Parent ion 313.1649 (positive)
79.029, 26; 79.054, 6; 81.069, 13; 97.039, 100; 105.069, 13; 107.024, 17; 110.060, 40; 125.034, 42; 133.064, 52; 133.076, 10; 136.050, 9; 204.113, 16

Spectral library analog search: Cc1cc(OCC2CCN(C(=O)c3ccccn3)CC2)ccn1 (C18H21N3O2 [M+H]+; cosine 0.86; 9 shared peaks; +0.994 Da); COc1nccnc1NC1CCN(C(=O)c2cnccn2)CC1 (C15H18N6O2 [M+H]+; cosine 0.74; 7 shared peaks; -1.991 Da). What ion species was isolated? [M+H]+. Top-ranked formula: C17H20N4O2. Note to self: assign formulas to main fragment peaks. 133.064 C9H9O+; 110.060 C6H8NO+; 79.029 C4H3N2+. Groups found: amide; pyridine; piperidine. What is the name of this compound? 2-(4-{[(3-methylpyridin-4-yl)oxy]methyl}piperidine-1-carbonyl)pyrazine. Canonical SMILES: C(=O)(c1cnccn1)N1CCC(COc2ccncc2C)CC1. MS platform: Orbitrap ID-X. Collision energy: NCE 60%.
